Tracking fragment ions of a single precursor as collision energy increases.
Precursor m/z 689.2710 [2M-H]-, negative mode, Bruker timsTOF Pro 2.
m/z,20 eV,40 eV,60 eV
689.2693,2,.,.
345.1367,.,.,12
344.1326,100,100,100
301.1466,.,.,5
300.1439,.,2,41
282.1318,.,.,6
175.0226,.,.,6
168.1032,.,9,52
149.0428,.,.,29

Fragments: 344.1326 C19H22NO3S-, 300.1439 C18H22NOS-, 168.1032 C9H14NO2-, 149.0428 C9H9S-
Formula: C19H23NO3S
Smiles: O=C(O)C1CCN(C(=O)C2CCSc3ccccc32)C2CCCC12
